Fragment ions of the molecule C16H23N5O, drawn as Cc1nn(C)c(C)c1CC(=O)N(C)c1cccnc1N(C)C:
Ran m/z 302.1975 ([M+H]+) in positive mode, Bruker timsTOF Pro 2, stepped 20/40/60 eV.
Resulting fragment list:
302.1978 19 C16H24N5O+
152.1187 59 C8H14N3+
151.0872 19 C8H11N2O+
137.0953 8
123.0922 100 C7H11N2+
122.0718 3
120.0684 3 C7H8N2+
119.0610 3 C7H7N2+
108.0686 2 C6H8N2+
93.0579 3 C6H7N+
82.0658 2
Collision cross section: 172.0
